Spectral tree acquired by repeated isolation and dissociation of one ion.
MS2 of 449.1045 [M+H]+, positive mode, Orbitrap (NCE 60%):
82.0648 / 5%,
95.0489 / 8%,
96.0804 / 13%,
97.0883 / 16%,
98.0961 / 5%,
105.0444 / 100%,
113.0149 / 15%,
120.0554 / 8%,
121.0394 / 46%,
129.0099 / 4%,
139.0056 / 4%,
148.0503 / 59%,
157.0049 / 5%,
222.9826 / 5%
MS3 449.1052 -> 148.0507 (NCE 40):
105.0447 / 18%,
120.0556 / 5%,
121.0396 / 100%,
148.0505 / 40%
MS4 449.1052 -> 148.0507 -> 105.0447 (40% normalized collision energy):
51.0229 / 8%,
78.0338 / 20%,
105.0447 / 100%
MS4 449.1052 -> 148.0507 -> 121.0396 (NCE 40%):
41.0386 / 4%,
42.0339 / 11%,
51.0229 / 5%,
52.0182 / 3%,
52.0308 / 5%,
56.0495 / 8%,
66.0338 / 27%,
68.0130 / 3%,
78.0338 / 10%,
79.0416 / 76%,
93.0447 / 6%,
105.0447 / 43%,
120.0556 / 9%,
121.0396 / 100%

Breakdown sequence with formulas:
C20H22ClN4O4S+ -(C13H16ClNO3S)-> C7H6N3O+ -(CHNO)-> C6H5N2+
C20H22ClN4O4S+ -(C13H16ClNO3S)-> C7H6N3O+ -(CHN)-> C6H5N2O+
{"formula": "C20H21ClN4O4S", "smiles": "COc1ccc(Cl)cc1S(=O)(=O)NC1(c2nc(-c3ccncc3)no2)CCCCC1"}
